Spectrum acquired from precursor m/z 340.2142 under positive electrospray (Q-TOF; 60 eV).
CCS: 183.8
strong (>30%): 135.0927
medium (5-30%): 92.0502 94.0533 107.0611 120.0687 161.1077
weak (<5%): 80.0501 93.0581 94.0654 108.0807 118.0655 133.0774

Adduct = [M+H]+
Formula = C19H25N5O
Smiles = O=C(NCc1cnc2n1CCCC2)C1CCCN1Cc1ccccn1
